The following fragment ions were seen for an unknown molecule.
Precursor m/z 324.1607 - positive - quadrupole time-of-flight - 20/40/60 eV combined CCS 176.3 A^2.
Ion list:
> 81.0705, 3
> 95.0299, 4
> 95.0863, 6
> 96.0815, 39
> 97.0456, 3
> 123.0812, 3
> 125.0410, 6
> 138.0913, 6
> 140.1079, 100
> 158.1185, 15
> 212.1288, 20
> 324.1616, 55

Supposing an [M+H]+ ion, M works out to 324.1607 - 1.0073 = 323.1534 Da.
Taking C17H22FNO4 from the 30 candidates at 10 ppm (+0.4 ppm error, RDBE 7).
Working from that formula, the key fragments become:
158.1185 C8H16NO2+, loss of C9H7FO2
140.1079 C8H14NO+, loss of C9H9FO3
138.0913 C8H12NO+, loss of C9H11FO3
125.0410 C7H6FO+, loss of C10H17NO3
96.0815 C6H10N+, loss of C11H13FO4
95.0863 C7H11+, loss of C10H12FNO4
95.0299 C6H4F+, loss of C11H19NO4
Substructures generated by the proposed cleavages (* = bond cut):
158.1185 *N1CCCC(CCC(=O)O)C1
125.0410 *COc1ccc(F)cc1
96.0815 *CC1CCCN(*)C1
95.0299 *c1ccc(F)cc1
Matched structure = 3-{1-[3-(4-fluorophenoxy)propanoyl]piperidin-3-yl}propanoic acid, C17H22FNO4, O=C(O)CCC1CCCN(C(=O)CCOc2ccc(F)cc2)C1
